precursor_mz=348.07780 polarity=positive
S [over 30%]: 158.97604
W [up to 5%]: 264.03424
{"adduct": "[M+H]+", "formula": "C16H15Cl2N5", "smiles": "c1(NCc2ccc(NCc3c(Cl)cccc3Cl)cc2)ncn[nH]1", "instrument": "Orbitrap ID-X", "collision_energy": "60% (normalized)"}
